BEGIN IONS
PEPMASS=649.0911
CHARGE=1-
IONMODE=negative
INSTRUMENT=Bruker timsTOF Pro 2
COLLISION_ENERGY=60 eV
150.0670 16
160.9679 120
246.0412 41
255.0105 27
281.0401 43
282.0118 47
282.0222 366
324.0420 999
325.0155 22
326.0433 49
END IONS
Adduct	[2M-H]-
Formula	C13H13Cl2N5O
Smiles	Nc1nc(O)cc(C2CCN(c3ncc(Cl)cc3Cl)C2)n1
